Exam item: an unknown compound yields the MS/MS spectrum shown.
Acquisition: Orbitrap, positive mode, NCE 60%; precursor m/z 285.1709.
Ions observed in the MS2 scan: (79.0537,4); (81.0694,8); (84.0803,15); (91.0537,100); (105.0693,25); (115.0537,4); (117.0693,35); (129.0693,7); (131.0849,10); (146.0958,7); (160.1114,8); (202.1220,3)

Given [M+H]+, one obtains M = 285.1709 - 1.0073 = 284.1636 Da.
Within 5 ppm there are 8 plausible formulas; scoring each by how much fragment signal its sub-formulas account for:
C16H20N4O -0.3 ppm, 100%
C16H28S2 +1.3 ppm, 61%
C13H21FN4O2 -4.3 ppm, 94%
We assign C16H20N4O, which fits the MS/MS peaks best (-0.3 ppm; RDBE = 9).
Diagnostic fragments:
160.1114 C11H14N+, loss of C5H7N3O
131.0849 C10H11+, loss of C6H10N4O
117.0693 C9H9+, loss of C7H12N4O
105.0693 C8H9+, loss of C8H12N4O
91.0537 C7H7+, loss of C9H14N4O
84.0803 C5H10N+, loss of C11H11N3O; tetrahydropyridinium (piperidine type)
81.0694 C6H9+, loss of C10H12N4O
Putative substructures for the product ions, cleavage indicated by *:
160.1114 *N1CCCC(*)(c2ccccc2)C1
105.0693 *C(*)(C)c1ccccc1
The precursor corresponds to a C16H20N4O species with structure Cn1nncc1C(=O)N1CCCC(C)(c2ccccc2)C1.
